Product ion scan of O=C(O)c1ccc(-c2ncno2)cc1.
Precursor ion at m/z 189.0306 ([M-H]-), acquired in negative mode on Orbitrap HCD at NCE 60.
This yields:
41.998:96 / 44.998:94 = CHO2- / 91.018:100 = C6H3O-
